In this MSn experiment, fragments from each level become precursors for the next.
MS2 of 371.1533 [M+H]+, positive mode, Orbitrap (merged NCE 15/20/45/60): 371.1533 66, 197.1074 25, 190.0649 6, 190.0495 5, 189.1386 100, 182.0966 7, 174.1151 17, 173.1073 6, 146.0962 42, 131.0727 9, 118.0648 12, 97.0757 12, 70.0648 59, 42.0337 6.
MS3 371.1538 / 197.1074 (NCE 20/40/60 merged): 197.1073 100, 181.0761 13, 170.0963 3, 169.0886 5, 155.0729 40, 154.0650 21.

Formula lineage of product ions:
C19H23N4O2S+, minus C6H10N2O2S gives C13H13N2+
Formula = C19H22N4O2S
Smiles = Cc1ccccc1N1CCN(CC2=NS(=O)(=O)c3ccccc3N2)CC1
